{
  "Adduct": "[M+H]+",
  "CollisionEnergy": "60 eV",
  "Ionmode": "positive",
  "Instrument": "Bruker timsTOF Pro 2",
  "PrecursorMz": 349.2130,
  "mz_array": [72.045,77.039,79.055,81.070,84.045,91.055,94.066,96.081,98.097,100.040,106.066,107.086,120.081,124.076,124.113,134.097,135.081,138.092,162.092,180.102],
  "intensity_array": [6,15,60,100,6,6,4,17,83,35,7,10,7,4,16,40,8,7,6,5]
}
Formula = C19H28N2O4
Smiles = n1cc(C(C)(C)C)oc1CCC(=O)N1C(C(=O)O)CC2CCCCC21
